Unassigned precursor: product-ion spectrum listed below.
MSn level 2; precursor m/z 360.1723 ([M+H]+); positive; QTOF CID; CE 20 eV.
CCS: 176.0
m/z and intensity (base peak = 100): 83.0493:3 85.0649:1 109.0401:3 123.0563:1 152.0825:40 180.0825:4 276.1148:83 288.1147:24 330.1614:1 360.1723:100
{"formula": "C19H22FN3O3", "smiles": "c1c(C)c(C(=O)N2CCOc3ccc(F)cc3C2)nn1C1CCOCC1"}
